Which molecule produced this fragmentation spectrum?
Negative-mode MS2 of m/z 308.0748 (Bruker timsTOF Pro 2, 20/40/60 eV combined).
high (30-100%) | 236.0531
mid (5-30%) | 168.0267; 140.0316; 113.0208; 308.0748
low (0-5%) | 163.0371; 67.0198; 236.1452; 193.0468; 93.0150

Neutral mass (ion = [M-H]-): 308.0748 + 1.0073 = 309.0821 Da.
Mass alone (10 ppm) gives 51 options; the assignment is C15H13F2NO4, error +2.6 ppm, RDBE 9.
MS2 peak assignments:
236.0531 C12H8F2NO2-, loss of C3H4O2
168.0267 C8H4F2NO-, loss of C7H8O3
140.0316 C7H4F2N-, loss of C8H8O4
113.0208 C6H3F2-, loss of C9H9NO4
Note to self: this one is O=C(O)CCN(Cc1ccc(F)c(F)c1)C(=O)c1ccoc1, C15H13F2NO4.
